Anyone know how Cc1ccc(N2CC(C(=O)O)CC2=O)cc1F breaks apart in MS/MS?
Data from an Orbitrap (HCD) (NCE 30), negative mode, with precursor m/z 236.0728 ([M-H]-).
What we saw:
mzs = [55.018, 67.018, 99.008, 124.056, 150.035, 192.082, 206.061, 236.072]
intensities = [7, 13, 100, 28, 4, 99, 10, 6]
